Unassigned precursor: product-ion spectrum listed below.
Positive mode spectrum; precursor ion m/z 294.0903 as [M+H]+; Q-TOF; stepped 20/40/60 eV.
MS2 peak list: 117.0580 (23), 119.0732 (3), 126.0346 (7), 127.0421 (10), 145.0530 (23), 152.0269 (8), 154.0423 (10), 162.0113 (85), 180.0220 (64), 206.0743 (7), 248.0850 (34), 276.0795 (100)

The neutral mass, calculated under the [M+H]+ assumption, is 294.0903 - 1.0073 = 293.0830 Da.
formula_candidates=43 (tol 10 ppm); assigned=C15H16ClNO3; error=+3.9 ppm; rdbe=8
Explained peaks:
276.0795 C15H15ClNO2+, loss of water (H2O)
248.0850 C14H15ClNO+, loss of formic acid (or H2O + CO) (CH2O2)
180.0220 C9H7ClNO+, loss of C6H10O2
162.0113 C9H5ClN+, loss of C6H12O3
117.0580 C8H7N+, loss of C7H10ClO3
Fragment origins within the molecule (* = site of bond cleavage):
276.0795 *C(=O)C1(CC(=O)N2CCc3ccc(Cl)cc32)CCC1
248.0850 *C1(CC(=O)N2CCc3ccc(Cl)cc32)CCC1
180.0220 *C(=O)N1CCc2ccc(Cl)cc21
117.0580 *c1ccc2c(c1)N(*)CC2
All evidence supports C15H16ClNO3 with the connectivity O=C(O)C1(CC(=O)N2CCc3ccc(Cl)cc32)CCC1.
